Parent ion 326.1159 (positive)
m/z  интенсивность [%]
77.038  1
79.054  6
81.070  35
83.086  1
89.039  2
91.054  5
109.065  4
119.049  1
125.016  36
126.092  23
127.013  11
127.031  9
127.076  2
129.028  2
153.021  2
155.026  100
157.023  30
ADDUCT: [M+H]+
NEUTRAL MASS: 325.1081
FORMULA: C16H20ClNO4
DIAGNOSTIC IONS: 125.016 = chlorobenzyl; 91.054 = benzyl/tropylium
GROUPS: carboxylic acid, amide, methoxy, benzene ring, aryl chloride
SMILES: COc1ccc(Cl)cc1CC(=O)NC1CCC(C(=O)O)CC1
INSTRUMENT: Bruker timsTOF Pro 2
COLLISION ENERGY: 40 eV
CCS: 181.9
